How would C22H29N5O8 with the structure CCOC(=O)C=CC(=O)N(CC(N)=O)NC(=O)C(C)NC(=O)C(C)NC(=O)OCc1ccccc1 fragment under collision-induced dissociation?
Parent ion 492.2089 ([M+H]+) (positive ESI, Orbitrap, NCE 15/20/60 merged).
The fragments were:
High [30-100%] | 91.054 [C7H7+]
Mid [5-30%] | 99.008 [C4H3O3+],134.096 [C9H12N+],199.071 [C8H11N2O4+],277.119 [C14H17N2O4+]
Low [0-5%] | 44.049 [C2H6N+],65.038 [C5H5+],127.039 [C6H7O3+],135.092,206.081 [C11H12NO3+],303.146 [C15H19N4O3+],475.182 [C22H27N4O8+]
